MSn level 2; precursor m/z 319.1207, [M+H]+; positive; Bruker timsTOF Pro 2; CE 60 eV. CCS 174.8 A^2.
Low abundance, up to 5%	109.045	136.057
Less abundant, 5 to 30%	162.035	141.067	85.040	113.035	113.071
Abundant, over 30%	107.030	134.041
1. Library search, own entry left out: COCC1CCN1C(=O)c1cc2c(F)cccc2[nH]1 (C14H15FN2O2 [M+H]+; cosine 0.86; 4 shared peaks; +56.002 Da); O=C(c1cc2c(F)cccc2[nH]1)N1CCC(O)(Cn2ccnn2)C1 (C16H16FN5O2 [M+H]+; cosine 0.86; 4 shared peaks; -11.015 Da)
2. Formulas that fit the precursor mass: C15H15FN4O3 (+1.9 ppm), C11H14N10S (+3.3 ppm), C14H19FO7 (+6.1 ppm); 60 CHNOPSFCl formulas within 10 ppm
3. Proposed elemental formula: C15H15FN4O3
4. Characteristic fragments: 109.045 = fluorobenzyl
5. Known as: N-[3-(2,5-dioxoimidazolidin-1-yl)propyl]-4-fluoro-1H-indole-2-carboxamide
6. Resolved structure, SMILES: O=C(NCCCN1C(=O)CNC1=O)c1cc2c(F)cccc2[nH]1
